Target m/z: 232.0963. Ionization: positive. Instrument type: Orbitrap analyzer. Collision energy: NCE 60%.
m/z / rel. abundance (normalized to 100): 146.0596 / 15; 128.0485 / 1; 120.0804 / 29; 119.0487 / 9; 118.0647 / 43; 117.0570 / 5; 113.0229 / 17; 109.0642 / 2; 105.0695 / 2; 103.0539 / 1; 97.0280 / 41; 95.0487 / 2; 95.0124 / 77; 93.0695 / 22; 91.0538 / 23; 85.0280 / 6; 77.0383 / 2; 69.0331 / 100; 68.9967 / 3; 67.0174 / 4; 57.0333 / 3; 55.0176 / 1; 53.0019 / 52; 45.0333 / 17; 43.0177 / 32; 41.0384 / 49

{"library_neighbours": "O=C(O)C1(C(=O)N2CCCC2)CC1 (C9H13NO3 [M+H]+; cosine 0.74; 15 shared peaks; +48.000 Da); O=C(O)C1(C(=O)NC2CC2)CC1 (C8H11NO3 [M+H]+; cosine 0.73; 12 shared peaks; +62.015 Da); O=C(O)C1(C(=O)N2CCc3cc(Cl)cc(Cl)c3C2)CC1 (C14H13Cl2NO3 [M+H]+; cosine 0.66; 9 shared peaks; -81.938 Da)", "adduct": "[M+H]+", "neutral_mass": "231.0895", "candidate_formulas": "C11H15F2NS (-1.3 ppm), C7H14N5O2P (+2.2 ppm), C13H13NO3 (-2.2 ppm), C8H13F4NO2 (+3.4 ppm), C6H10FN7O2 (+4.4 ppm); 7 CHNOPSFCl formulas within 5 ppm", "formula": "C13H13NO3", "diagnostic_ions": "91.0538 = benzyl/tropylium", "smiles": "O=C(O)C1(C(=O)N2Cc3ccccc3C2)CC1"}
